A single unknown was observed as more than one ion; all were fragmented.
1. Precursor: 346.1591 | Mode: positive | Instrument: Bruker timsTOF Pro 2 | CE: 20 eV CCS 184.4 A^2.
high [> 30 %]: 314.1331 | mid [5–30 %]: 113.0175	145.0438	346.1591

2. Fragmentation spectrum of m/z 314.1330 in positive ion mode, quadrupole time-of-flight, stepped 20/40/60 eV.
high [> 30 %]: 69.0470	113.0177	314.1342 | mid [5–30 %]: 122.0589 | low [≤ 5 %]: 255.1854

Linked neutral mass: 345.1518 from 346.1591 as [M+H]+; 345.1519 from 314.1330 as [M+H-CH3OH]+
Q: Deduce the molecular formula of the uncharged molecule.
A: C18H23N3O2S
Q: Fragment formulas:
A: from the [M+H]+ precursor, 314.1331 C17H20N3OS+, 145.0438 C5H9N2OS+, 113.0175 C4H5N2S+
Q: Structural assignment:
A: COCc1csc(NC(=O)NCC2CCc3ccccc3CC2)n1
